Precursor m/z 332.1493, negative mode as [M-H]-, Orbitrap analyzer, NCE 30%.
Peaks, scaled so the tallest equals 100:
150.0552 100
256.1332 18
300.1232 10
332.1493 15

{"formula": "C18H23NO5", "fragments": "300.1232 C17H18NO4-, 256.1332 C16H18NO2-, 150.0552 C8H8NO2-", "neutral_losses": "CH4O (methanol) to 300.1232", "smiles": "COC(=O)c1ccccc1NC(=O)C1CCC(C)(C(=O)O)C1(C)C"}
